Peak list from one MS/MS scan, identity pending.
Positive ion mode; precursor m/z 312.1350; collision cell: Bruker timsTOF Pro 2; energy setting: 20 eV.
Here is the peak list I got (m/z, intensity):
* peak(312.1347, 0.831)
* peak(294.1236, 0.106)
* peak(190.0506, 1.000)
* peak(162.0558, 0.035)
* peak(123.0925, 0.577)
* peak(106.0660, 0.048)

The [M+H]+ assignment implies a neutral mass of 312.1350 - 1.0073 = 311.1277 Da.
Exam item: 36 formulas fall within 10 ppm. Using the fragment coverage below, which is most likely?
C10H17N9OS +0.1 ppm, 100%
C14H18FN3O4 -1.3 ppm, 100%
C17H17N3O3 +2.4 ppm, 100%
Fragment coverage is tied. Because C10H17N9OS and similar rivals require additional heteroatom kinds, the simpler C17H17N3O3 is chosen (+2.4 ppm; RDBE 11).
Observed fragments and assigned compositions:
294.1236 C17H16N3O2+, loss of water (H2O)
190.0506 C10H8NO3+, loss of C7H10N2
162.0558 C9H8NO2+, loss of C8H10N2O
123.0925 C7H11N2+, loss of C10H7NO3
106.0660 C7H8N+, loss of C10H10N2O3
Likely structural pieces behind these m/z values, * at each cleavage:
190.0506 *C(=O)Cc1nc(-c2ccco2)oc1C
162.0558 *Cc1nc(-c2ccco2)oc1C
123.0925 *NCc1cccc(C)n1
106.0660 *Cc1cccc(C)n1
It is 2-[2-(furan-2-yl)-5-methyl-1,3-oxazol-4-yl]-N-[(6-methylpyridin-2-yl)methyl]acetamide, C17H17N3O3; SMILES string Cc1cccc(CNC(=O)Cc2nc(-c3ccco3)oc2C)n1.
